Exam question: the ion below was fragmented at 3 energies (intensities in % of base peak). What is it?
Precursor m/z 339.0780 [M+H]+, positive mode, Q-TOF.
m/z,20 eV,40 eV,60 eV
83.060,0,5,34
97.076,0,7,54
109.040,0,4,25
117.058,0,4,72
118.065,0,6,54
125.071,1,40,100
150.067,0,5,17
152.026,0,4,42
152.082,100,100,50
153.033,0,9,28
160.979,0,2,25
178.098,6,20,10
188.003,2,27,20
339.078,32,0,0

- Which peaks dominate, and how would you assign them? 188.003 C8H8Cl2N+, 178.098 C9H12N3O+, 152.082 C7H10N3O+, 152.026 C8H7ClN+, 150.067 C7H8N3O+, 118.065 C8H8N+, 117.058 C8H7N+, 109.040 C5H5N2O+
- Molecular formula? C15H16Cl2N4O
- Proposed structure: Cn1ccnc(N2CCN(c3c(Cl)cccc3Cl)CC2)c1=O
